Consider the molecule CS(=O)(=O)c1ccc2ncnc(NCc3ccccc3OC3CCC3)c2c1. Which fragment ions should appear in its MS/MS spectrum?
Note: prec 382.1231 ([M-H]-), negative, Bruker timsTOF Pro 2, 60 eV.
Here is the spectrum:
<93.0355, 21> <C6H5O->,
<115.0304, 9>,
<118.0306, 31> <C7H4NO->,
<129.0460, 4> <C8H5N2->,
<141.0335, 12>,
<143.0491, 100>,
<169.0637, 6>,
<193.0070, 16> <C8H5N2O2S->,
<194.0144, 5> <C8H6N2O2S->,
<220.0190, 19> <C9H6N3O2S->,
<220.0869, 4> <C14H10N3->,
<222.0347, 29>,
<231.0804, 22>,
<246.0677, 14> <C15H8N3O->,
<247.0745, 23>,
<248.0820, 18> <C15H10N3O->
Ion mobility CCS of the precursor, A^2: 191.9
